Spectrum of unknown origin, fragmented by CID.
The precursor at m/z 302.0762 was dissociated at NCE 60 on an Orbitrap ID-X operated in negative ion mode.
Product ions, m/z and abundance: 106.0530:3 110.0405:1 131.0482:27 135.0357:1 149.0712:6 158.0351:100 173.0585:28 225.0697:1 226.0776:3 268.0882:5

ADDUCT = [M-H]-
FRAGMENTS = 149.0712 C8H9N2O-, 106.0530 C6H6N2-
FORMULA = C15H14FN3OS
RDBE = 10
SMILES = CC(=O)Nc1ccc(NC(=S)Nc2ccc(F)cc2)cc1
